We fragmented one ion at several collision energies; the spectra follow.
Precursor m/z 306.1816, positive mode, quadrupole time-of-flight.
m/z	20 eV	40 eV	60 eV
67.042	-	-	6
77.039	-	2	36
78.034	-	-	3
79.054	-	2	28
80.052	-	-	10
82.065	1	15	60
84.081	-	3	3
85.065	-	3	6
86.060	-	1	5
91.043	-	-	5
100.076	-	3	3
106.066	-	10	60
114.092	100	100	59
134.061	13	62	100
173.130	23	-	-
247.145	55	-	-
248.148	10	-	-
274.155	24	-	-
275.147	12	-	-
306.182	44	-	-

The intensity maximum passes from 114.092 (C6H12NO+) at low energy to 134.061 (C8H8NO+) at high energy.
1. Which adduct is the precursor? [M+H]+
2. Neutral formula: C16H23N3O3
3. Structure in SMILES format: CNC(=O)C1(COC)CCCN1C(=O)Cc1ccc(C)nc1
